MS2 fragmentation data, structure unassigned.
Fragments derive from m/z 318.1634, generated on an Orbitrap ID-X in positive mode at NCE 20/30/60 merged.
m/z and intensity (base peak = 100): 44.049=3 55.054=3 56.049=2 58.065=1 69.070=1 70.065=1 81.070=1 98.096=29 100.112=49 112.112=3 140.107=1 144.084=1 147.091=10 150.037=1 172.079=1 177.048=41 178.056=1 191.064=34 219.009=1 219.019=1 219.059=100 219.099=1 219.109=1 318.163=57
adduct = [M+H]+
precursor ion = C17H24N3OS+
fragments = 219.059 C11H11N2OS+; 191.064 C10H11N2S+; 177.048 C9H9N2S+; 147.091 C9H11N2+; 100.112 C6H14N+; 98.096 C6H12N+; 55.054 C4H7+; 44.049 C2H6N+
formula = C17H23N3OS
rdbe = 8
smiles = Cc1cc2nc(SCC(=O)N3CCCCCC3)[nH]c2cc1C
